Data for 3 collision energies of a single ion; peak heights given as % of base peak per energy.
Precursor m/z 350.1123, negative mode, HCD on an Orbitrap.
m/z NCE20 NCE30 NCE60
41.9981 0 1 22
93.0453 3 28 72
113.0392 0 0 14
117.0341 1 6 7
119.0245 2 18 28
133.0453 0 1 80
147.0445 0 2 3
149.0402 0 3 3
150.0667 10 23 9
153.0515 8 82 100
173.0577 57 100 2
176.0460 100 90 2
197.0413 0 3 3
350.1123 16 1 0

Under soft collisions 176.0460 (C8H6N3O2-) leads; under hard collisions 153.0515 (C9H7F2-) leads.
1. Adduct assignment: [M-H]-
2. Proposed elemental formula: C17H16F3N3O2
3. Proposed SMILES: FC(F)(F)c1ccc(C(C)C(=O)Nc2ccc(C(=O)NC)cn2)cc1
